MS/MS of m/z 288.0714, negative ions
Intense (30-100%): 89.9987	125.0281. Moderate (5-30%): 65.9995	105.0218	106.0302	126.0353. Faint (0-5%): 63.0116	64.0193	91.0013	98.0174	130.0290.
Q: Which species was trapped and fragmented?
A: [M-H]-
Q: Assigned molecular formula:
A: C12H16FNO4S
Q: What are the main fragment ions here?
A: 106.0302 C6H4NO-, 105.0218 C6H3NO-
Q: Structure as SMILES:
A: O=S(=O)(CC1CCCCO1)Nc1cc(O)cc(F)c1
Q: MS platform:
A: Bruker timsTOF Pro 2
Q: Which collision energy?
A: 60 eV
Q: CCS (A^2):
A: 163.6
